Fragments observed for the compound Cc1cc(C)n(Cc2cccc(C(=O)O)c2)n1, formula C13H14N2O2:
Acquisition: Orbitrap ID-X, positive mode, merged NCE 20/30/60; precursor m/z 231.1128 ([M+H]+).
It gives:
65.038 [2.5] / 77.038 [6.4] [C6H5+] / 79.054 [15.7] [C6H7+] / 89.038 [4.7] [C7H5+] /
91.054 [5.8] [C7H7+] / 95.049 [9.0] [C6H7O+] / 107.049 [12.0] [C7H7O+] / 135.044 [100.0] [C8H7O2+] /
231.113 [50.2] [C13H15N2O2+]
